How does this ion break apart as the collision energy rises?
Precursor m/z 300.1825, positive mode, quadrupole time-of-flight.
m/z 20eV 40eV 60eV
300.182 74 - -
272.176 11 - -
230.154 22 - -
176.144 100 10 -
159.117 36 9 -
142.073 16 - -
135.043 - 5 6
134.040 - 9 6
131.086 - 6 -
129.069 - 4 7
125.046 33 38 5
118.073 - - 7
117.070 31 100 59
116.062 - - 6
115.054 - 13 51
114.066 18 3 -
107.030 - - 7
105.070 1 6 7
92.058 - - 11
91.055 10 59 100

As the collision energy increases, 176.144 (C12H18N+) gives way to 91.055 (C7H7+) as the dominant ion.
Adduct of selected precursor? [M+H]+
Exercise: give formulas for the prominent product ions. 230.154 C15H20NO+; 176.144 C12H18N+; 159.117 C12H15+; 142.073 C4H8N5O+; 125.046 C4H5N4O+; 117.070 C9H9+; 115.054 C9H7+; 91.055 C7H7+
Molecular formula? C16H21N5O
What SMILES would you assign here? CC1CCC(c2ccccc2)N(C(=O)CCc2nn[nH]n2)C1
